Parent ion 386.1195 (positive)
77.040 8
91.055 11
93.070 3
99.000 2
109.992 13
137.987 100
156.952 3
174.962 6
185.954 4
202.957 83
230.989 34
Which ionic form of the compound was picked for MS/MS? [M+H]+. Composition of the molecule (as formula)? C18H24ClNO4S. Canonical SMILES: CCOC1CC2(CCN(C(=O)c3cc(S(=O)(=O)CC)ccc3Cl)C2)C1. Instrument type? Bruker timsTOF Pro 2. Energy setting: 60 eV. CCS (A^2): 196.1.
